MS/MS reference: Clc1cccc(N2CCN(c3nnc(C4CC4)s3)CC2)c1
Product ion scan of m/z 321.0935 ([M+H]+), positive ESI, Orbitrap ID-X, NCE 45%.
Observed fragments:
S [>30%]: 321.094,168.059. M [5-30%]: 221.072,180.058,154.042,138.011,125.017,119.073.
